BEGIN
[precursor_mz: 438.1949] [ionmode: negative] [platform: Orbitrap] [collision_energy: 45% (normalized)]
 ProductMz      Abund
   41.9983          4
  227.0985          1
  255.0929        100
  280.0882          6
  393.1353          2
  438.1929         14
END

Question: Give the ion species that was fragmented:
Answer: [M-H]-
Question: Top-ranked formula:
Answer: C23H26FN5O3
Question: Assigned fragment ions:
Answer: 41.9983 CNO-
Question: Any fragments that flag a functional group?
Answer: 41.9983 = cyanate
Question: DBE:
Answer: 13
Question: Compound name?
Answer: Vorolanib
Question: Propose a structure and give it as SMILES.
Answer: Cc1[nH]c(C=C2C(=O)Nc3ccc(F)cc32)c(C)c1C(=O)NC1CCN(C(=O)N(C)C)C1
